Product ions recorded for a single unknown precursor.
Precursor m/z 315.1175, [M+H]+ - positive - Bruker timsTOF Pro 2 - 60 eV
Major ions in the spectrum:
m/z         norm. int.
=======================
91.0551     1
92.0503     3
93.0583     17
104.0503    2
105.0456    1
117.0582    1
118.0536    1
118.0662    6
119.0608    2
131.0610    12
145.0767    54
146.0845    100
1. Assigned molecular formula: C17H18N2O2S
2. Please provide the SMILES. COCc1ccc(S(=O)Cc2cn3c(C)cccc3n2)cc1
